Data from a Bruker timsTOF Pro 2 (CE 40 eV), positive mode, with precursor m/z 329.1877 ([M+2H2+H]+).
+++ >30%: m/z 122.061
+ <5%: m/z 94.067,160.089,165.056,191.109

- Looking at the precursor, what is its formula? C16H29N2O3S+
- Deduce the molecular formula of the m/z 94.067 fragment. C6H8N+
- Write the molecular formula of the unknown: C16H24N2O3S
- DBE: 6
- Functional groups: amide, sulfone, aniline nitrogen, benzene ring
- Structure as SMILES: CCN(C)c1ccccc1NC(=O)CS(=O)(=O)C1CCCC1
- What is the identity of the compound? 2-(cyclopentanesulfonyl)-N-{2-[ethyl(methyl)amino]phenyl}acetamide
